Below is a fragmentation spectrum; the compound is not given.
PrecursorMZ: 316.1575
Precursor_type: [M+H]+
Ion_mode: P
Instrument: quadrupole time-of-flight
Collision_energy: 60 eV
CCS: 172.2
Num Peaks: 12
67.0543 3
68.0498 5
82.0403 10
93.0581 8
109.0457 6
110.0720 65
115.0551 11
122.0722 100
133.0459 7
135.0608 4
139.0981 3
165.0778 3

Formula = C16H18FN5O
Smiles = O=C(NCc1nnc2n1CCC2)NC1(c2cccc(F)c2)CC1
